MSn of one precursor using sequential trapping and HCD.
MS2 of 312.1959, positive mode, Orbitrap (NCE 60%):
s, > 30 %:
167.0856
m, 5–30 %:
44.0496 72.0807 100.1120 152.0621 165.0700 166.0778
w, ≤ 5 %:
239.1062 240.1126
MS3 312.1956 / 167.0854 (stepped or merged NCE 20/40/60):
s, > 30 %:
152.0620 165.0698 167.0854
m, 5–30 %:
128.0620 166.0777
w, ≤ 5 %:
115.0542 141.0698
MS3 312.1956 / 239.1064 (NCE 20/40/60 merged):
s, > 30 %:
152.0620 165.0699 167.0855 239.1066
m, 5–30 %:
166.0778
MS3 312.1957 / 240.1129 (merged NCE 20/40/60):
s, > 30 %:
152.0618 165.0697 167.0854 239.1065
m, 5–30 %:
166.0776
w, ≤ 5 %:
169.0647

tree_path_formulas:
C20H26NO2+, minus C7H15NO2 gives C13H11+
C20H26NO2+, minus C4H11N gives C16H15O2+
C20H26NO2+, minus C4H10N gives C16H16O2+
Adduct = [M+H]+
Formula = C20H25NO2
Smiles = CCN(CC)CCOC(=O)C(c1ccccc1)c1ccccc1
Name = adiphenine
